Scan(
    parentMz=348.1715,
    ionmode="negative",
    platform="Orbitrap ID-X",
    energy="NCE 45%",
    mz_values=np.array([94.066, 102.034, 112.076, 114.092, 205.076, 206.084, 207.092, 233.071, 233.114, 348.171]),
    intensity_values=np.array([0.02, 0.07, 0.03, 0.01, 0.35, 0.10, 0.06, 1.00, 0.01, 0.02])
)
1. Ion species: [M-H]-
2. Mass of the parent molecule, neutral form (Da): 349.1790
3. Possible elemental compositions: C21H23N3O2 (-0.7 ppm), C18H27ClF3N (+1.0 ppm), C14H20FN9O (+3.7 ppm); 19 CHNOPSFCl formulas within 5 ppm
4. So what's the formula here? C21H23N3O2
5. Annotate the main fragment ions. 233.071 C15H9N2O-; 207.092 C14H11N2-; 206.084 C14H10N2-; 205.076 C14H9N2-; 112.076 C6H10NO-
6. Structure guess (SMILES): CC1CCC(O)CN1C(=O)Nc1c(-c2ccccc2)[nH]c2ccccc12
